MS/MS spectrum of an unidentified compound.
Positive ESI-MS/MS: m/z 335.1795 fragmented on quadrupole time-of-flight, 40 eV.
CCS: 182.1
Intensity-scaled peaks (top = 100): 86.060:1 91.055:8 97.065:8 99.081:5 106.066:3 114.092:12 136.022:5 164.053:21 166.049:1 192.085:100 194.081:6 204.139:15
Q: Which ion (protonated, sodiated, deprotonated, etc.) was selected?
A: [M+H]+
Q: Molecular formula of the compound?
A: C18H26N2O2S
Q: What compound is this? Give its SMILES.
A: CC(NC(=O)C(c1ccccc1)N1CCSCC1)C1CCCO1
